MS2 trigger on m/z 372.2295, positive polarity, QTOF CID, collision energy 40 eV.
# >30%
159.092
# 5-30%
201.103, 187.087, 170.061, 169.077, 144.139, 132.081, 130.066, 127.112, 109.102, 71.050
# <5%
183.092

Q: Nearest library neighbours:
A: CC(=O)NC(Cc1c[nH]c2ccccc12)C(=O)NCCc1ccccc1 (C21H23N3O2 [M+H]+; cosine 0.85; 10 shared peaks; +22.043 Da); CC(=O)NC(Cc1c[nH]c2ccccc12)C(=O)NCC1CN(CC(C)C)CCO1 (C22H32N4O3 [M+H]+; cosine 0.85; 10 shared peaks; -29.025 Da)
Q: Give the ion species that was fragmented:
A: [M+H]+
Q: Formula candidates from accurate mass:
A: C16H32F3N3OS (+1.1 ppm), C19H26FN7 (-3.1 ppm), C21H29N3O3 (+3.6 ppm), C16H27F2N7O (-6.2 ppm); 41 CHNOPSFCl formulas within 10 ppm
Q: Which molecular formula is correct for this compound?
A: C21H29N3O3
Q: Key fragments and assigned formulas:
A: 201.103 C12H13N2O+; 159.092 C10H11N2+; 144.139 C8H18NO+; 132.081 C9H10N+; 127.112 C8H15O+
Q: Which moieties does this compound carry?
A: amide; benzene ring; indole
Q: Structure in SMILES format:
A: CC(=O)NC(Cc1c[nH]c2ccccc12)C(=O)NC(C)CCC1CCCO1
